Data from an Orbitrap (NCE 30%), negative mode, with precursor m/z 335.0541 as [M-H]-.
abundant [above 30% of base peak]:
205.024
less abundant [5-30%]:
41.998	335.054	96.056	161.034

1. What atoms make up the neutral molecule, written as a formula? C14H13ClN4O4
2. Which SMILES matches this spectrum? Cc1nn(C)c(C(=O)NNC(=O)c2ccc3c(c2)OCO3)c1Cl
